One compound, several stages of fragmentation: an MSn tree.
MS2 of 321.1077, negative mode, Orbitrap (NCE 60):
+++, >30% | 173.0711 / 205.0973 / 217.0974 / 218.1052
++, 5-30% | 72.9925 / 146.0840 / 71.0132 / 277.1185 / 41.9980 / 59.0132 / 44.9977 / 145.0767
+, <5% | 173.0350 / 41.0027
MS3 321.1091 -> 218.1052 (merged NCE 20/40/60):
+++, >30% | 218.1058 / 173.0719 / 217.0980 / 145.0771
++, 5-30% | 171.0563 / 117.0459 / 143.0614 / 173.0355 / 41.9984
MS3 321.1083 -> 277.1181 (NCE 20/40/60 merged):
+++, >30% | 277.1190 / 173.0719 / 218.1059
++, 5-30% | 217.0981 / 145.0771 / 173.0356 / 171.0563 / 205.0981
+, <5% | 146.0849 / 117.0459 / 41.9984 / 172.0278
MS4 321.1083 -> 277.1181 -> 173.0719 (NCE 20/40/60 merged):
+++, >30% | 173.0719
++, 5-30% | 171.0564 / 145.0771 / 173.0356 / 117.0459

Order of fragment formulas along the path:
C15H17N2O6- -(C3H3O4)-> C12H14N2O2-
C15H17N2O6- -(CO2)-> C14H17N2O4- -(C4H8O3)-> C10H9N2O-
Q: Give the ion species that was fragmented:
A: [M-H]-
Q: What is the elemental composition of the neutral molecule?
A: C15H18N2O6
Q: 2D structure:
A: COC(=O)N1CCCc2cc(NC(=O)COCC(=O)O)ccc21
